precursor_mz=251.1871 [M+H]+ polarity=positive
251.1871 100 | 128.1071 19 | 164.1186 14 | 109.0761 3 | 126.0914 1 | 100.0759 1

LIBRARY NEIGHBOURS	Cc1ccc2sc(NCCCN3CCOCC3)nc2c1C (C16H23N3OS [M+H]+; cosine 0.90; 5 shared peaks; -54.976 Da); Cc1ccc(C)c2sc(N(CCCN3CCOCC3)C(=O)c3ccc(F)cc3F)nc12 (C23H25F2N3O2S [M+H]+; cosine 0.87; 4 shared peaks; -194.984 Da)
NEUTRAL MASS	250.1794
CANDIDATE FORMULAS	C13H22N4O (+1.8 ppm), C10H23FN4O2 (-2.7 ppm), C11H27N2O2P (-4.8 ppm)
FORMULA	C13H22N4O
PRECURSOR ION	C13H23N4O+
NEUTRAL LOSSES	C4H9NO (morpholine) to 164.1186
GROUPS	tertiary amine, morpholine, pyrimidine
SMILES	Cc1cc(NCCCN2CCOCC2)nc(C)n1
INSTRUMENT	Orbitrap ID-X
COLLISION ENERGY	20% (normalized)
